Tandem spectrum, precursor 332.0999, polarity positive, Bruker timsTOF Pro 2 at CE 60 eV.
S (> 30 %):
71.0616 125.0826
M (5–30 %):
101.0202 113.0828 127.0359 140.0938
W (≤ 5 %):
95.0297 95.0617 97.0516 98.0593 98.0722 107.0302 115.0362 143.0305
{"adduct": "[M+H]+", "formula": "C12H15F2N5O2S", "fragments": "127.0359 C7H5F2+, 125.0826 C5H9N4+, 113.0828 C4H9N4+, 95.0297 C6H4F+", "name": "N-{[5-(dimethylamino)-4H-1,2,4-triazol-3-yl]methyl}-2,6-difluoro-4-methylbenzene-1-sulfonamide", "smiles": "Cc1cc(F)c(S(=O)(=O)NCc2nnc(N(C)C)[nH]2)c(F)c1"}
